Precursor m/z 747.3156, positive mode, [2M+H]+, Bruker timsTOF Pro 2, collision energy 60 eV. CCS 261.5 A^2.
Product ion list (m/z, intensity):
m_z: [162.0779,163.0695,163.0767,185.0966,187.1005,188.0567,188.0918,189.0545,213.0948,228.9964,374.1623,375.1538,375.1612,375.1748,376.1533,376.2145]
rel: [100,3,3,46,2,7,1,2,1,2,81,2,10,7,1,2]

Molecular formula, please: C21H19N5O2
Elemental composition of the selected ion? C42H39N10O4+
Proposed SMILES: COc1ccc2cc(C(C)C(=O)Nc3nnc(-c4ccccn4)[nH]3)ccc2c1
